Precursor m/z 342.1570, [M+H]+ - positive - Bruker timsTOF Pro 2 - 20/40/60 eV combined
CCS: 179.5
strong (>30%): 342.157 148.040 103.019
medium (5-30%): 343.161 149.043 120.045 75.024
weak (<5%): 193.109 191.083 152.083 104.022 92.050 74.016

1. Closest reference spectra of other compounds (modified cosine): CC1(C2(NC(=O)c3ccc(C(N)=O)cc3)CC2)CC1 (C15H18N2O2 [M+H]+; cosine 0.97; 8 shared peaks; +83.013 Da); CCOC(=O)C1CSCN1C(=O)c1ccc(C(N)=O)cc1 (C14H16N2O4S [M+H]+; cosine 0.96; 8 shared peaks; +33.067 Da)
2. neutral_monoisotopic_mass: 341.1488
3. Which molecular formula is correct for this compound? C17H19N5O3
4. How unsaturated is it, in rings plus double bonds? 11
5. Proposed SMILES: c1cnc(N2CCN(C(=O)c3ccc(C(N)=O)cc3)CC2)nc1OC
